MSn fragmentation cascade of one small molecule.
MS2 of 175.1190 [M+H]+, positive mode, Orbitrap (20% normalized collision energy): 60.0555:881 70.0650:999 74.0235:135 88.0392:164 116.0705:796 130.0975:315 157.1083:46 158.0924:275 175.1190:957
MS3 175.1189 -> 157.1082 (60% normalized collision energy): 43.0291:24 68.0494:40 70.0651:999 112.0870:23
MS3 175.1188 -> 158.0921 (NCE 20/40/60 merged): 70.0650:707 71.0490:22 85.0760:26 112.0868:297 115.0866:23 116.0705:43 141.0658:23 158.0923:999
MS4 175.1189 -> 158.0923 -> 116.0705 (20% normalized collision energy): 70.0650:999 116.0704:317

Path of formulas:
C6H15N4O2+ -(H2O)-> C6H13N4O+
C6H15N4O2+ -(H3N)-> C6H12N3O2+ -(CH2N2)-> C5H10NO2+
1. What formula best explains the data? C6H14N4O2
2. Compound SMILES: NC(N)=NCCCC(N)C(=O)O
3. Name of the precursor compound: Arginine
4. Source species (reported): Caenorhabditis elegans, Streptomyces clavuligerus, Pinus ponderosa, among others
